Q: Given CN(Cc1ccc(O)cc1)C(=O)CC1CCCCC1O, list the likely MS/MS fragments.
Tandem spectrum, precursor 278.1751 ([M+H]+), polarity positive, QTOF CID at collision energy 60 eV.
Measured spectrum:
m/e	relative abundance	assignment
77.039	43	C6H5+
79.055	10	C6H7+
81.071	7	C6H9+
95.086	2	C7H11+
107.050	100	C7H7O+
CCS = 168.9
